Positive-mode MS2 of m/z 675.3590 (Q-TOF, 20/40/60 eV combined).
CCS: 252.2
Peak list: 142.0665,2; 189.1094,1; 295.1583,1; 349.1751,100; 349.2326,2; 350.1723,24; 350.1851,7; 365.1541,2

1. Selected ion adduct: [2M+Na]+
2. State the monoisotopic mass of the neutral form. 326.1855
3. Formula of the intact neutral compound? C17H22N6O
4. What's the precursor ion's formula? C34H44N12NaO2+
5. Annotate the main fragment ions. 349.1751 C17H22N6NaO+
6. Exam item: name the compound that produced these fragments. 4-(dimethylamino)-N-{[1-(pyridazin-3-yl)pyrrolidin-2-yl]methyl}pyridine-3-carboxamide
7. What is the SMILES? CN(C)c1ccncc1C(=O)NCC1CCCN1c1cccnn1
